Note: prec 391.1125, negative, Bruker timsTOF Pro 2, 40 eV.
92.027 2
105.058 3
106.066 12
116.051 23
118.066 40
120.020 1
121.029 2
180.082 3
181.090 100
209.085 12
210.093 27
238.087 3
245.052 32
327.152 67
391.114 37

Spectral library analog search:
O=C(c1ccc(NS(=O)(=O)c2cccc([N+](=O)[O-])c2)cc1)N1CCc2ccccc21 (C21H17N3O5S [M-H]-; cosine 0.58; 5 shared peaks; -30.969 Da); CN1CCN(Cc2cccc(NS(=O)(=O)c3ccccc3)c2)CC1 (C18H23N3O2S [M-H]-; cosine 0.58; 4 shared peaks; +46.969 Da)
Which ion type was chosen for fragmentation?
[M-H]-
Formula:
C22H20N2O3S
Give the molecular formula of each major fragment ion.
245.052 C13H11NO2S-; 210.093 C14H12NO-; 209.085 C14H11NO-; 118.066 C8H8N-; 116.051 C8H6N-; 106.066 C7H8N-
Structural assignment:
Cc1ccc(NS(=O)(=O)c2ccc(C(=O)N3CCc4ccccc43)cc2)cc1
